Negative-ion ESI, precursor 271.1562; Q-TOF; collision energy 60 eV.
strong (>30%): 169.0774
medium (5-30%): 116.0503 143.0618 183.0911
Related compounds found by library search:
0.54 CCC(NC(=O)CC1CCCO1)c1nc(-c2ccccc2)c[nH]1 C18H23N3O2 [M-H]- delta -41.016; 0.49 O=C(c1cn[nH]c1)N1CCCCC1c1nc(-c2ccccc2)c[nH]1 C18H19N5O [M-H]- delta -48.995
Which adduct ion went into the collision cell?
[M-H]-
Determine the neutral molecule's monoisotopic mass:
272.1637
Which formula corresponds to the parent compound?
C15H20N4O
MS2 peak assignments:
183.0911 C12H11N2-, 169.0774 C11H9N2-, 143.0618 C9H7N2-
Functional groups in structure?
urea, benzene ring, imidazole
Report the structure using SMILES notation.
CCNC(=O)NC(CC)c1nc(-c2ccccc2)c[nH]1
